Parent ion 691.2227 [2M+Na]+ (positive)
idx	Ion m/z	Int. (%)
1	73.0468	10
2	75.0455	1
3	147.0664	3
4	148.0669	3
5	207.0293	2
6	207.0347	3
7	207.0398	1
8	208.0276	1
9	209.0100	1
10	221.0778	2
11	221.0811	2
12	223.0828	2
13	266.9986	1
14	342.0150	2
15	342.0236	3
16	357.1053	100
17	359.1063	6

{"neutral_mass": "334.1163", "formula": "C14H20F2N2O3S", "groups": "amide; sulfonamide; benzene ring; aryl fluoride", "smiles": "CCS(=O)(=O)NCC(=O)NC(c1ccc(F)c(F)c1)C(C)C", "name": "N-[1-(3,4-difluorophenyl)-2-methylpropyl]-2-ethanesulfonamidoacetamide", "instrument": "Bruker timsTOF Pro 2", "collision_energy": "60 eV", "ccs": "241.2"}
